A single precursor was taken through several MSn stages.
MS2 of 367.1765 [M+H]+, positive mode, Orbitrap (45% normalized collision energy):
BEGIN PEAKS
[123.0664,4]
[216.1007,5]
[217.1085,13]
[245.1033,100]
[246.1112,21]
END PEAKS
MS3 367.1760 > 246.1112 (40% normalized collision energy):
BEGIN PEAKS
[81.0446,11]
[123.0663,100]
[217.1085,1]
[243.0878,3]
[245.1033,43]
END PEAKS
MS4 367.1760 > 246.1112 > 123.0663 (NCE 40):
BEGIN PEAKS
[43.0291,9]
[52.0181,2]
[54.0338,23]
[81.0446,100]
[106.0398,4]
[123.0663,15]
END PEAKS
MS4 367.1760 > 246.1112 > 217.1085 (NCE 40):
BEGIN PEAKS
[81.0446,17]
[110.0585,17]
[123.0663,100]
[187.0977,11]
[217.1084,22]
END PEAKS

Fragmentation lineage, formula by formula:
C20H23N4O3+ -(C8H9O)-> C12H14N4O2+ -(C7H7O2)-> C5H7N4+
C20H23N4O3+ -(C8H9O)-> C12H14N4O2+ -(CHO)-> C11H13N4O+
formula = C20H22N4O3
class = Anisoles
smiles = COc1ccc(COc2ccc(Cc3cnc(N)nc3N)cc2OC)cc1
